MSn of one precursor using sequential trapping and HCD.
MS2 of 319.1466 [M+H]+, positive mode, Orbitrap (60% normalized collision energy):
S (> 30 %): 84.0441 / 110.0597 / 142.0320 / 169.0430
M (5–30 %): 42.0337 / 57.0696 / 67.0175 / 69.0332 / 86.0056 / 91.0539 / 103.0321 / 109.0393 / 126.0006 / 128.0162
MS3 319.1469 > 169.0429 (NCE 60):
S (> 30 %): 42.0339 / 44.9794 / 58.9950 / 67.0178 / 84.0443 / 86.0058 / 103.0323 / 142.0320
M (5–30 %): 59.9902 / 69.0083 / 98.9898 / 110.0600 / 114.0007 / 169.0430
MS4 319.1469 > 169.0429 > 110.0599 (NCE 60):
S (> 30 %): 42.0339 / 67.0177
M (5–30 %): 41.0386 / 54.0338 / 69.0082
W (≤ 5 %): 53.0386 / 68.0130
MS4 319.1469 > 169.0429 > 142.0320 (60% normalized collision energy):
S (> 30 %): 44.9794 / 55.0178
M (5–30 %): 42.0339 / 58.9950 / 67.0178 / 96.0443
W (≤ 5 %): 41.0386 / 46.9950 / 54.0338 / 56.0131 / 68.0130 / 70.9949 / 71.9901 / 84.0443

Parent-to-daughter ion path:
C17H23N2O2S+ -(C10H14O)-> C7H9N2OS+ -(CHNS)-> C6H8NO+
C17H23N2O2S+ -(C10H14O)-> C7H9N2OS+ -(CHN)-> C6H8NOS+
- State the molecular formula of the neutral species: C17H22N2O2S
- Inferred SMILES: Cc1cc(=O)nc(SCCOc2ccc(C(C)(C)C)cc2)[nH]1
